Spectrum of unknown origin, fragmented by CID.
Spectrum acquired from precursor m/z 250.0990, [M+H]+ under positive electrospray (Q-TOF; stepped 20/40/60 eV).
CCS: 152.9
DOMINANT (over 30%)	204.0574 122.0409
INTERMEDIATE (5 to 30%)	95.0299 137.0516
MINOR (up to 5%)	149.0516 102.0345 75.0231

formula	C12H12FN3O2
smiles	CCOC(=O)c1ncn(-c2ccccc2F)c1N
